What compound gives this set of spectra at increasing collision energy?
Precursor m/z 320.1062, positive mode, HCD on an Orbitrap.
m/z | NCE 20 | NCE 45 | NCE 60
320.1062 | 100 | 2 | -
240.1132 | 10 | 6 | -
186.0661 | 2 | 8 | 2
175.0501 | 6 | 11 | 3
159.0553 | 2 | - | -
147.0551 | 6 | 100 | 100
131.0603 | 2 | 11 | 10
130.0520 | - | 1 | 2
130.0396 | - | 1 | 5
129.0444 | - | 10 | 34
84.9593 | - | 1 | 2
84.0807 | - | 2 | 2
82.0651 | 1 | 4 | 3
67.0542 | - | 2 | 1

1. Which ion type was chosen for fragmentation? [M+H]+
2. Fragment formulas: 131.0603 C8H7N2+, 129.0444 C8H5N2+
3. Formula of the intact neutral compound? C15H17N3O3S
4. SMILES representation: CS(=O)(=O)C1CCN(C(=O)c2cnc3ccccc3n2)CC1
